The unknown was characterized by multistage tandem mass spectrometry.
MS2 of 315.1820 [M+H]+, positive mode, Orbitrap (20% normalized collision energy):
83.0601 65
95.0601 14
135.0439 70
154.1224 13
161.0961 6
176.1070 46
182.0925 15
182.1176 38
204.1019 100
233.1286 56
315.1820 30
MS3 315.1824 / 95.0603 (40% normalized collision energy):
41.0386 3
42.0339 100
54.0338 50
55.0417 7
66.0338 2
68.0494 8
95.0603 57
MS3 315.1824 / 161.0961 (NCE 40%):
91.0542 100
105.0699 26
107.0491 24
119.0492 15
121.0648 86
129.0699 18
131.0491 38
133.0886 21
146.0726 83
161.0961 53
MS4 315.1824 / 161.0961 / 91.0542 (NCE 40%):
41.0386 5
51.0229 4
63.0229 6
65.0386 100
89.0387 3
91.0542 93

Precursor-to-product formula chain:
C17H23N4O2+, minus C12H16N2O2 gives C5H7N2+
C17H23N4O2+, minus C6H10N4O gives C11H13O+, minus C4H6O gives C7H7+
Formula: C17H22N4O2
Smiles: c1c(OC)cccc1C1CCCN1C(=O)NCc1cnn(C)c1
